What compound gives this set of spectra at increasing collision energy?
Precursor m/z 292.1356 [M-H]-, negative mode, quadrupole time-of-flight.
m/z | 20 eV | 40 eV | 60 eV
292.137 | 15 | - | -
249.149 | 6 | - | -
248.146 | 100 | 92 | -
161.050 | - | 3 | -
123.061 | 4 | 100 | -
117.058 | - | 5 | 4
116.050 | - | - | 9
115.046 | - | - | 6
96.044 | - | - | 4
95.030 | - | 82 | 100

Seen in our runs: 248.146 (C15H19FNO-) tops the low-energy scan, 95.030 (C6H4F-) tops the high-energy scan.
fragments: 248.146 C15H19FNO-, 123.061 C8H8F-, 95.030 C6H4F-
formula: C16H20FNO3
smiles: CCc1ccc(F)cc1C(=O)N1CCCCC1CC(=O)O
